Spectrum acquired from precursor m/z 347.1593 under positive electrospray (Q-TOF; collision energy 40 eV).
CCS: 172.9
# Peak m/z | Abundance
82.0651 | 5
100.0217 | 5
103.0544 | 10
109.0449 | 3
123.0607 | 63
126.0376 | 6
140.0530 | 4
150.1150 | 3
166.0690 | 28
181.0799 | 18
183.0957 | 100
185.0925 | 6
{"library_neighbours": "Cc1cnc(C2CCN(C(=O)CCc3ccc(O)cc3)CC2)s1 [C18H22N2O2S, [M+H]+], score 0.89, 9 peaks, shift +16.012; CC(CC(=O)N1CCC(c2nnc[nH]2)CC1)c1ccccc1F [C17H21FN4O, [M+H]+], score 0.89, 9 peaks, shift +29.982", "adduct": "[M+H]+", "neutral_mass": "346.1515", "candidate_formulas": "C13H22F4N2O4 (+1.3 ppm), C19H23FN2OS (+1.5 ppm), C21H24ClFO (+5.9 ppm); 67 CHNOPSFCl formulas within 10 ppm", "formula": "C19H23FN2OS", "precursor_ion": "C19H24FN2OS+", "fragments": "181.0799 C9H13N2S+, 166.0690 C9H12NS+, 140.0530 C7H10NS+, 126.0376 C6H8NS+, 123.0607 C8H8F+, 103.0544 C8H7+, 100.0217 C4H6NS+, 82.0651 C5H8N+", "diagnostic_ions": "109.0449 = fluorobenzyl", "smiles": "Cc1csc(C2CCN(C(=O)CC(C)c3ccc(F)cc3)CC2)n1"}
